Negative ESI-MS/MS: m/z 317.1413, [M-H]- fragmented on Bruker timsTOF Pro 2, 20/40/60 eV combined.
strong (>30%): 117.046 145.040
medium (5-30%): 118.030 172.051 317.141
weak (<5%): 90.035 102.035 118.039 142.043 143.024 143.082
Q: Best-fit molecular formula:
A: C19H18N4O
Q: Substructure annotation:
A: aniline nitrogen, nitrile, benzene ring
Q: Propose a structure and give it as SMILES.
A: N(Cc1nc(-c2ccc(C(C)C)cc2)no1)c1ccc(C#N)cc1
